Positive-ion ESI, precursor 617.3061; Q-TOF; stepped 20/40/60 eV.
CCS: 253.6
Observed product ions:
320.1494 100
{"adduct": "[2M+Na]+", "formula": "C16H19N5O"}
